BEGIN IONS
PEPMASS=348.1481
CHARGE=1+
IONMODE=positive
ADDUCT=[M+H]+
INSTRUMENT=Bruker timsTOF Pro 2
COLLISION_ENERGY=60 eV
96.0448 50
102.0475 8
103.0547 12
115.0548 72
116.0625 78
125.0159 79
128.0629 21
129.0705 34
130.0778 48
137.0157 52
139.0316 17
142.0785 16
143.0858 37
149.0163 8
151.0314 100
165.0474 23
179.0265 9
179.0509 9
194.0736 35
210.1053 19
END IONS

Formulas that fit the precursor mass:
C18H22ClN3O2 (+2.2 ppm), C15H26Cl2F3N (+4.0 ppm), C10H26ClN5O4S (+4.1 ppm), C11H25NO11 (-5.6 ppm); 66 CHNOPSFCl formulas within 10 ppm
Assigned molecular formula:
C18H22ClN3O2
From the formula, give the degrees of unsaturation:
9
Name:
4-(4-chlorophenyl)-4-methyl-N-[(5-methyl-1,3-oxazol-4-yl)methyl]piperidine-1-carboxamide
Can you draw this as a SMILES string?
C1CC(C)(c2ccc(Cl)cc2)CCN1C(=O)NCc1ncoc1C
